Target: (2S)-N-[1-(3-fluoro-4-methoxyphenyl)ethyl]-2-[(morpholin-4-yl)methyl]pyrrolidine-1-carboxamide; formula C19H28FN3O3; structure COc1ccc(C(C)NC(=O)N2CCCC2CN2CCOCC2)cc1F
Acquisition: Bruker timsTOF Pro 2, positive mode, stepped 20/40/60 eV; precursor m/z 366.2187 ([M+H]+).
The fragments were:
LOW, <5%: 77.0388 [C6H5+], 105.0704 [C8H9+], 109.0452 [C7H6F+], 110.0530 [C7H7F+], 118.0418, 121.0454 [C8H6F+], 123.0609 [C8H8F+], 197.1290, 279.1502 [C15H20FN2O2+]
MID, 5-30%: 103.0547 [C8H7+], 127.0872 [C6H11N2O+], 138.0481, 214.1554 [C10H20N3O2+]
HIGH, >30%: 84.0809 [C5H10N+], 153.0717 [C9H10FO+], 171.1497 [C9H19N2O+], 366.2196 [C19H29FN3O3+]
